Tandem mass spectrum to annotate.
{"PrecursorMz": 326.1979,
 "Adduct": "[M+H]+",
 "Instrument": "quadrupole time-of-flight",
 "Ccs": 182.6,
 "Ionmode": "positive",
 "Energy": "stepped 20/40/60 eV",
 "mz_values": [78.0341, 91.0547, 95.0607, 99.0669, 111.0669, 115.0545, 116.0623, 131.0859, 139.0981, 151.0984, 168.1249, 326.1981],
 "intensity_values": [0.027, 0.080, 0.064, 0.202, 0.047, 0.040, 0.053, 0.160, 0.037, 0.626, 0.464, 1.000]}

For [M+H]+ the neutral molecule weighs 326.1979 - 1.0073 = 325.1906.
Within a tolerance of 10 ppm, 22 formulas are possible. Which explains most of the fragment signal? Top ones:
C18H23N5O +1.1 ppm, 100%
C15H24FN5O2 -2.4 ppm, 100%
C13H23F4N5 +5.1 ppm, 48%
C15H27N5OS -9.2 ppm, 100%
Tie-break: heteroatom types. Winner C18H23N5O (+1.1 ppm, RDBE 10); runner-up C15H24FN5O2 needs more element kinds.
Identify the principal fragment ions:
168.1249 C7H14N5+, loss of C11H10O
151.0984 C7H11N4+, loss of C11H13NO
139.0981 C6H11N4+, loss of C12H13NO
131.0859 C10H11+, loss of C8H13N5O
116.0623 C9H8+, loss of C9H16N5O
115.0545 C9H7+, loss of C9H17N5O
111.0669 C4H7N4+, loss of C14H17NO
99.0669 C3H7N4+, loss of C15H17NO
91.0547 C7H7+, loss of C11H17N5O; benzyl/tropylium
Identity: 1-[2-(5-amino-1-methyl-1H-1,2,4-triazol-3-yl)pyrrolidin-1-yl]-2-(3-cyclopropylphenyl)ethan-1-one, C18H23N5O, structure Cn1nc(C2CCCN2C(=O)Cc2cccc(C3CC3)c2)nc1N.
